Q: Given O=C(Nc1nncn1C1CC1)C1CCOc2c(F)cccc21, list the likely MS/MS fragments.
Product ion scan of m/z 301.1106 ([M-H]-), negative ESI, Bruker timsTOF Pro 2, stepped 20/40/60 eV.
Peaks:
151.0567|100 [C9H8FO-]
301.1111|82 [C15H14FN4O2-]
123.0678|34 [C5H7N4-]
177.0358|30 [C10H6FO2-]
83.0364|28 [C2H3N4-]
130.0422|12
149.0416|6 [C9H6FO-]
124.0337|5
